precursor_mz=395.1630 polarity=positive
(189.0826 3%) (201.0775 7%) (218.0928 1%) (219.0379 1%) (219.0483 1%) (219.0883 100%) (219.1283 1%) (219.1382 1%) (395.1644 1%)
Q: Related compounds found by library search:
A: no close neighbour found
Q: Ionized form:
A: [M+H]+
Q: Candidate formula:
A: C20H19FN6O2
Q: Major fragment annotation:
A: 219.0883 C10H11N4O2+, 201.0775 C10H9N4O+
Q: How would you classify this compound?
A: Organoheterocyclic compounds > Quinolines and derivatives > Haloquinolines
Q: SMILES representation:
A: O=C(NO)c1cnc(N2CC3C(C2)C3NCc2ccc3cc(F)ccc3n2)nc1
Q: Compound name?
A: Nanatinostat
Q: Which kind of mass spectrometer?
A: Orbitrap ID-X
Q: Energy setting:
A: NCE 15
